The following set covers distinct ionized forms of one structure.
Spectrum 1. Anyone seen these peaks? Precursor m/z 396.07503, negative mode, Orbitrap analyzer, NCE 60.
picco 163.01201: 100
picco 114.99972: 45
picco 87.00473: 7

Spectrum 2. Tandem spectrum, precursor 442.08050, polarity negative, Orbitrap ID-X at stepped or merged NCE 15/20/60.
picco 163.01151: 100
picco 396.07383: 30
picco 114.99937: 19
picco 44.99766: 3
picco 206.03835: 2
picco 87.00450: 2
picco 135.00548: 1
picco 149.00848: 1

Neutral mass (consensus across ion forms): 397.0823 from 396.07503 as [M-H]-, 397.0823 from 442.08050 as [M+HCOO]-
Question: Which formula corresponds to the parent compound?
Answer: C16H14F3N5O2S
Question: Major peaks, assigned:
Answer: from the [M-H]- precursor, 163.01201 C5H2F3N2O-
Question: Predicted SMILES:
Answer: Cn1nc(-c2cccs2)cc1C(=O)NCCn1nc(C(F)(F)F)ccc1=O
